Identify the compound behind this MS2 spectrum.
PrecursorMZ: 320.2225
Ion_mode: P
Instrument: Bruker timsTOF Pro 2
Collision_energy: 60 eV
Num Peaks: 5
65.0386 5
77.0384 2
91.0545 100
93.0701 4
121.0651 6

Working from [M+H]+: M = 320.2225 - 1.0073 = 319.2152 Da.
Taking C19H29NO3 from the 12 candidates at 10 ppm (+1.5 ppm error, RDBE 6).
Fragments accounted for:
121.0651 C8H9O+, loss of C11H21NO2
93.0701 C7H9+, loss of C12H21NO3
91.0545 C7H7+, loss of C12H23NO3; benzyl/tropylium
65.0386 C5H5+, loss of C14H25NO3
Substructures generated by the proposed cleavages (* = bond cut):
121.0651 *Cc1ccccc1OC
93.0701 *Cc1ccccc1*
91.0545 *Cc1ccccc1*
Annotation: c1(CN(C)C(=O)CC2CCOC(C(C)C)C2)ccccc1OC, C19H29NO3
